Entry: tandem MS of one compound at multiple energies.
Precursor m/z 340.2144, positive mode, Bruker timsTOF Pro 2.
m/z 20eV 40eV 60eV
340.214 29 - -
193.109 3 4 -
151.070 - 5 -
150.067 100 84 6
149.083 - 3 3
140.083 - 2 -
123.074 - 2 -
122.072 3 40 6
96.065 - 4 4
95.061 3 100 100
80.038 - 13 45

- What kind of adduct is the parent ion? [M+H]+
- Chemical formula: C19H25N5O
- Give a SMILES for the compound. CCC1CN(c2ccccc2)CCN1C(=O)c1cnc(N(C)C)cn1
